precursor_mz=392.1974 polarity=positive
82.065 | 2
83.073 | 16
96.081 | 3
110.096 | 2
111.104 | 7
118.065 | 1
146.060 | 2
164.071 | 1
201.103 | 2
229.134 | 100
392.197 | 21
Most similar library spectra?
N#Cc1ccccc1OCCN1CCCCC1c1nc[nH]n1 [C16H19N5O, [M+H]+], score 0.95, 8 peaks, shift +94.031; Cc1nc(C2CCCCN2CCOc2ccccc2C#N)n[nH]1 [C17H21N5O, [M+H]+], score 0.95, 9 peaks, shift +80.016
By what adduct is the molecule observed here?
[M+H]+
What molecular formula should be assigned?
C23H25N3O3
What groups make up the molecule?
amide; tertiary amine; nitrile; benzene ring; piperidine
Candidate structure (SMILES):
N#Cc1cccc(OCCN2CCCCC2C(=O)Nc2ccc3c(c2)CCO3)c1
Putative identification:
1-[2-(3-cyanophenoxy)ethyl]-N-(2,3-dihydro-1-benzofuran-5-yl)piperidine-2-carboxamide
MS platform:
Bruker timsTOF Pro 2
Collision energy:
stepped 20/40/60 eV
Collision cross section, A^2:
201.4
